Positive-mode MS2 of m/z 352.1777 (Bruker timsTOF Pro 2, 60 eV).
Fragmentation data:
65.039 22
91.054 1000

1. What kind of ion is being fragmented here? [M+H]+
2. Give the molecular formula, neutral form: C19H21N5O2
3. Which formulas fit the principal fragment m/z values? 91.054 C7H7+
4. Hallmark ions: 91.054 = benzyl/tropylium
5. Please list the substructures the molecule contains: amide; alcohol; benzene ring; pyrazole
6. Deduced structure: Cc1c(C(=O)NC2CC(O)C2n2cccn2)cnn1Cc1ccccc1
